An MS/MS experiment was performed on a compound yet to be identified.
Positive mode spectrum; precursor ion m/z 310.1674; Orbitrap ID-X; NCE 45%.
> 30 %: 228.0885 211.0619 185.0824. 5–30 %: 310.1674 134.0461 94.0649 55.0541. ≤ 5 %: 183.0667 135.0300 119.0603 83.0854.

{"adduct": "[M+H]+", "formula": "C17H19N5O", "smiles": "c1ccc(Oc2nc(NC3CCCCC3)c3[nH]cnc3n2)cc1"}
